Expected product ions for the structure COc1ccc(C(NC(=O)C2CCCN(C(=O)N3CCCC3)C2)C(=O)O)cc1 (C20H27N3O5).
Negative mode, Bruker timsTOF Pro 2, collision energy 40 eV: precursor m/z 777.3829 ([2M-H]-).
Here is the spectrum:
high: [344.198]
mid: [218.119, 273.125, 388.188]
low: [230.119]
Ion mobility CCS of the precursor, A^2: 274.6
